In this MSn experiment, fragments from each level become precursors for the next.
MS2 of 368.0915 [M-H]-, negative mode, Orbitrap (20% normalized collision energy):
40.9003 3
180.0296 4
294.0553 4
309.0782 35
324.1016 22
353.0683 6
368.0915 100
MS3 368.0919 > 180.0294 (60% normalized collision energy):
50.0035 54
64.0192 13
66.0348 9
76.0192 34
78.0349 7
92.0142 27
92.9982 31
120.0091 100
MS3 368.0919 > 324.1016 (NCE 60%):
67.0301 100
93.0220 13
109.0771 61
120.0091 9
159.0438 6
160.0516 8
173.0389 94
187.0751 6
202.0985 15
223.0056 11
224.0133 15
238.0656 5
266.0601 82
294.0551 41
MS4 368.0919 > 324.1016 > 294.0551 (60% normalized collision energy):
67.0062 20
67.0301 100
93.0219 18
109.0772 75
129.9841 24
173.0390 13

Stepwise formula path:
C15H18N3O6S- -(C7H12N2O2S)-> C8H6NO4-
C15H18N3O6S- -(CO2)-> C14H18N3O4S- -(C2H6)-> C12H12N3O4S-
Question: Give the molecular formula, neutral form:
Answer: C15H19N3O6S
Question: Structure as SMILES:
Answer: COc1cc(C(=O)O)cc(NS(=O)(=O)c2cnn(C(C)C)c2)c1OC
